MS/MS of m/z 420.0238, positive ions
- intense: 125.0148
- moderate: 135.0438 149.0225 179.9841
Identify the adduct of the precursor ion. [M+H]+. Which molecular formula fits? C18H14ClN3O3S2. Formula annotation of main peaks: 135.0438 C8H7O2+, 125.0148 C7H6Cl+. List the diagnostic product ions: 125.0148 = chlorobenzyl. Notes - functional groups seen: amide; thioether; benzene ring; aryl chloride. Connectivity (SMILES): O=C(Nc1nnc(SCc2ccccc2Cl)s1)C1COc2ccccc2O1. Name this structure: N-{5-[(2-chlorobenzyl)sulfanyl]-1,3,4-thiadiazol-2-yl}-2,3-dihydro-1,4-benzodioxine-2-carboxamide. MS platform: Orbitrap ID-X. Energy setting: NCE 60.
